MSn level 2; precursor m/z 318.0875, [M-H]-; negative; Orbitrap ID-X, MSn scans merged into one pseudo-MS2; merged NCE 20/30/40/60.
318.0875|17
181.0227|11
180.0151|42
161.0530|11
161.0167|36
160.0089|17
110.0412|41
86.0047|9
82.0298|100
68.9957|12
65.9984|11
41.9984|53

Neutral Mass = 319.0944
Formula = C13H13F4N3O2
Diagnostic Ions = 41.9984 = cyanate
Rdbe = 7
Smiles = O=C(CN1CCN(c2ccc(F)cc2)C1=O)NCC(F)(F)F
